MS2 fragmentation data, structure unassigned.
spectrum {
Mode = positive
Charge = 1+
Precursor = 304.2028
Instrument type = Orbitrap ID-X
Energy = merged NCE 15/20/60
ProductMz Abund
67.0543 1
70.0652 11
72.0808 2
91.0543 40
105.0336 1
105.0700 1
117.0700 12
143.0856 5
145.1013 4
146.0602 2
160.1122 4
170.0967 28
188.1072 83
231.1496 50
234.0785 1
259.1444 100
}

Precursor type [M+H]+; M(neutral) = 304.2028 - 1.0073 = 303.1955 Da.
With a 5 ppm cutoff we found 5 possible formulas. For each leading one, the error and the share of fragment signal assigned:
C10H25N9S +0.5 ppm, 16%
C14H26FN3O3 -1.0 ppm, 4%
C15H30NO3P -2.7 ppm, 4%
C17H25N3O2 +2.8 ppm, 100%
C10H25N9S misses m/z 188.1072; C17H25N3O2 gets it as C12H14NO+.
Since C17H25N3O2 explains more fragment intensity than any rival, it was chosen (+2.8 ppm, RDBE 7).
Annotated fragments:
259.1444 C15H19N2O2+, loss of dimethylamine or ethylamine (C2H7N)
231.1496 C14H19N2O+, loss of C3H7NO
188.1072 C12H14NO+, loss of C5H12N2O
170.0967 C12H12N+, loss of C5H14N2O2
91.0543 C7H7+, loss of C10H19N3O2; benzyl/tropylium
Likely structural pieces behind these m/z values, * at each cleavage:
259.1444 *C(=O)C(C)NC(=O)N1CCCC1Cc1ccccc1
231.1496 *C(C)NC(=O)N1CCCC1Cc1ccccc1
188.1072 *C(=O)N1CCCC1Cc1ccccc1
91.0543 *Cc1ccccc1
Hence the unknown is CC(NC(=O)N1CCCC1Cc1ccccc1)C(=O)N(C)C, corresponding to C17H25N3O2.
